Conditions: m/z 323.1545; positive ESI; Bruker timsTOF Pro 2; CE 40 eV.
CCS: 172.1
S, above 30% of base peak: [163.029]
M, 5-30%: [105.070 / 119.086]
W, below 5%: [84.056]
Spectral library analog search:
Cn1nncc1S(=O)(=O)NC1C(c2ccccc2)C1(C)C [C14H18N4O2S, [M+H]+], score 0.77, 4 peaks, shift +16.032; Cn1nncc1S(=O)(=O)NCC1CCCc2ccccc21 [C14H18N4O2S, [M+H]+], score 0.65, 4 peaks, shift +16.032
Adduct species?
[M+H]+
MONOISOTOPIC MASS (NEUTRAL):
322.1463
Give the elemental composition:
C15H22N4O2S
Give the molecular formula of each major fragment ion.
105.070 C8H9+; 84.056 C3H6N3+
Neutral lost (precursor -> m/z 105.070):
C7H14N4O2S
Give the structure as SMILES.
N(C(c1ccccc1C)C(C)(C)C)S(=O)(=O)c1cnnn1C
